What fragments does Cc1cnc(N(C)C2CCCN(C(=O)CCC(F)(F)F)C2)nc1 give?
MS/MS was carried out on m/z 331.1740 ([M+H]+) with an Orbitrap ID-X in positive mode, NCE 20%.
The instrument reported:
#mass/charge	relative abundance	assignment
84.0806	0.17	C5H10N+
208.0944	0.49	C9H13F3NO+
222.1101	0.03	C10H15F3NO+
331.1736	1.00	C15H22F3N4O+
